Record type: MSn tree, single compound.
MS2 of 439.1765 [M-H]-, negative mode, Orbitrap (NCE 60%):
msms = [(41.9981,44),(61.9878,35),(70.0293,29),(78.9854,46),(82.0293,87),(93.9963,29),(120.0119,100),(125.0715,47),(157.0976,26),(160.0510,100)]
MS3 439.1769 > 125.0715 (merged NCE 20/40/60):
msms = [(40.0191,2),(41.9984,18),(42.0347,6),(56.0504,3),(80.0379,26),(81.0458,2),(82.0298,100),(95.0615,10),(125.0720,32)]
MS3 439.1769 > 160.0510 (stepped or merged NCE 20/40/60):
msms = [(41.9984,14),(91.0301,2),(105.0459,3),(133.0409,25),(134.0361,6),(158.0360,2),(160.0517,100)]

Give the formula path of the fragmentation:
C18H27N6O5S- -(C12H18N4O4S)-> C6H9N2O-
{"formula": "C18H28N6O5S", "smiles": "COCCN1CCN(C(=O)Nc2ccc(N3CCN(S(C)(=O)=O)CC3)nc2)CC1=O"}
